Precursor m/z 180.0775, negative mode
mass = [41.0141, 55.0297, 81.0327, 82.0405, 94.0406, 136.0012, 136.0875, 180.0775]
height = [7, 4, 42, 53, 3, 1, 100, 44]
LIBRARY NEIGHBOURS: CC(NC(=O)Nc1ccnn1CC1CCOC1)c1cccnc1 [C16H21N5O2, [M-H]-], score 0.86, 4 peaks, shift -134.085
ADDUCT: [M-H]-
FORMULA: C8H11N3O2
FRAGMENTS: 136.0875 C7H10N3-, 82.0405 C3H4N3-, 81.0327 C3H3N3-
RDBE: 5
SMILES: O=C(O)C1CCc2nncn2CC1
INSTRUMENT: Orbitrap ID-X
COLLISION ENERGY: NCE 20/30/60 merged
